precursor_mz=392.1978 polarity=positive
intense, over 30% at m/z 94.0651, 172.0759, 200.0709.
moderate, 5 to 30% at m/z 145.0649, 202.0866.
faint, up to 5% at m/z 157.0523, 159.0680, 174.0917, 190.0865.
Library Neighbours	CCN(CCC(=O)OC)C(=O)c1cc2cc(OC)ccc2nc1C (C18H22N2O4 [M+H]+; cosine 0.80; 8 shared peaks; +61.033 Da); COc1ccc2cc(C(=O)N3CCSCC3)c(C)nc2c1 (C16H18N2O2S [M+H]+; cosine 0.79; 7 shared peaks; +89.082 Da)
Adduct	[M+H]+
Candidate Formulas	C16H30F4NO3P (+1.5 ppm), C23H25N3O3 (+2.4 ppm), C15H30ClN7OS (-4.0 ppm); 40 CHNOPSFCl formulas within 5 ppm
Formula	C23H25N3O3
Fragments	202.0866 C12H12NO2+; 200.0709 C12H10NO2+; 172.0759 C11H10NO+; 145.0649 C10H9O+; 94.0651 C6H8N+
Groups	amide, alcohol, methoxy, benzene ring, pyridine, piperidine
Smiles	COc1ccc2cc(C(=O)N3CCC(O)(Cc4ccncc4)CC3)c(C)nc2c1
Instrument	Orbitrap ID-X
Collision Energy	NCE 60
